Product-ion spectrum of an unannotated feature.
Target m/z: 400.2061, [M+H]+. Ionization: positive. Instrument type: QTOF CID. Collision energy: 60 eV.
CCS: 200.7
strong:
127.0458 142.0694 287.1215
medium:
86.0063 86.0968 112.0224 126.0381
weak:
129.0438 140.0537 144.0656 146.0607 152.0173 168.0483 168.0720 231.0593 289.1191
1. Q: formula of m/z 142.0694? C7H12NS+
2. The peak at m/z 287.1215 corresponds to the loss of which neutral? C6H11NO
3. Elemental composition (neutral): C22H29N3O2S
4. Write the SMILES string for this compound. CC(C)(C)c1ncsc1C(=O)NC(Cc1ccccc1)C(=O)N1CCCCC1
5. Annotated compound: 4-tert-butyl-N-[1-oxo-3-phenyl-1-(piperidin-1-yl)propan-2-yl]-1,3-thiazole-5-carboxamide
